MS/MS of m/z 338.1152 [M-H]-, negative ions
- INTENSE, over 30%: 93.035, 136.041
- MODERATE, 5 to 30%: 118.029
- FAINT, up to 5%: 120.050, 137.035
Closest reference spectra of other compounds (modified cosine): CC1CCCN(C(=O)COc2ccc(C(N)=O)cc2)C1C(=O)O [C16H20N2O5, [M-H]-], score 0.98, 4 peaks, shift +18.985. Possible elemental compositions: C18H17N3O4 (+1.7 ppm), C13H26ClN3OS2 (+5.6 ppm), C11H14FN9O3 (+6.2 ppm), C13H23F2N3OS2 (-7.6 ppm), C18H18ClN5 (-7.7 ppm); 60 CHNOPSFCl formulas within 10 ppm. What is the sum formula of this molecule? C18H17N3O4. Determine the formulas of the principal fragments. 136.041 C7H6NO2-, 118.029 C7H4NO-, 93.035 C6H5O-. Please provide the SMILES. NC(=O)c1ccc(OCC(=O)N2c3ccccc3CC2C(N)=O)cc1. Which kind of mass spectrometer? Bruker timsTOF Pro 2. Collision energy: 40 eV. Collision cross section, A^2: 183.7.
